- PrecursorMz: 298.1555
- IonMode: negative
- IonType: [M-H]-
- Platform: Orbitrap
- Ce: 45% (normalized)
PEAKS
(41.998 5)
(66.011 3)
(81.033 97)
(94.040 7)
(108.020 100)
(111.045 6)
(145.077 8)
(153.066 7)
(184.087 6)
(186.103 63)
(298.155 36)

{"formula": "C17H21N3O2", "smiles": "C1(C(=O)Nc2ccnn2Cc2cccc(C)c2)CCOCC1"}
